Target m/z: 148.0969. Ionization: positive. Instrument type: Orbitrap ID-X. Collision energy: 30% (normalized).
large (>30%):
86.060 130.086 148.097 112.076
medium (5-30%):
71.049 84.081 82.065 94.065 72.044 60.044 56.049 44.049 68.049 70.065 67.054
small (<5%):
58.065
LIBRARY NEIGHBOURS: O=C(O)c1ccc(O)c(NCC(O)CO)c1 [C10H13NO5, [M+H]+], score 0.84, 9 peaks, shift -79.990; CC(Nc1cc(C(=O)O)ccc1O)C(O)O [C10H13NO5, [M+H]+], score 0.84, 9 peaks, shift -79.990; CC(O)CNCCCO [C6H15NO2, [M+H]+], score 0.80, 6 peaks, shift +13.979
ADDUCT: [M+H]+
CANDIDATE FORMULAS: C6H13NO3 (+0.5 ppm)
FORMULA: C6H13NO3
DIAGNOSTIC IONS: 84.081 = tetrahydropyridinium (piperidine type)
SMILES: C(O)C1NCCC(O)C1O
NAME: Fagomine
REPORTED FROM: Morus alba, Castanospermum australe, Xanthocercis zambesiaca, Morus indica, among others
